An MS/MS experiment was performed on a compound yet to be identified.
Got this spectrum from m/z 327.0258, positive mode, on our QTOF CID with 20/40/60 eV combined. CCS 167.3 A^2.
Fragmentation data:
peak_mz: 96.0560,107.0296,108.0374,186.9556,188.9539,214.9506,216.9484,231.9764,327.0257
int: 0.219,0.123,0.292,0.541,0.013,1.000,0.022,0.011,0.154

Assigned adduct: [M+H]+. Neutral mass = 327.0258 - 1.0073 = 326.0185 Da.
Elemental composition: C12H12BrFN4O, +2.1 ppm, RDBE 8.
Proposed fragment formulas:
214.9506 C8H5BrFO+, loss of C4H8N4
186.9556 C7H5BrF+, loss of C5H8N4O
108.0374 C7H5F+, loss of C5H8BrN4O
107.0296 C7H4F+, loss of C5H9BrN4O
96.0560 C4H6N3+, loss of C8H7BrFNO
This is 3-bromo-5-fluoro-2-methyl-N-[1-(1H-1,2,4-triazol-3-yl)ethyl]benzamide (C12H12BrFN4O): Cc1c(Br)cc(F)cc1C(=O)NC(C)c1nc[nH]n1
